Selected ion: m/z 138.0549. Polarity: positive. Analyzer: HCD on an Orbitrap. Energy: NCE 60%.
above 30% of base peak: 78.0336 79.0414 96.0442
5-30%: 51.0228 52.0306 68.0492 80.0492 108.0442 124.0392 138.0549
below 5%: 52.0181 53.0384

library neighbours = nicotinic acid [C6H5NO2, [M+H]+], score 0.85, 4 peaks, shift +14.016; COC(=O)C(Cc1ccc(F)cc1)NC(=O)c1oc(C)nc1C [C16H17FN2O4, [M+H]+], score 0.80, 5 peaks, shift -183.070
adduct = [M+H]+
formula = C7H7NO2
name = Methyl nicotinate
smiles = c1(C(=O)OC)cccnc1
reported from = Annona muricata
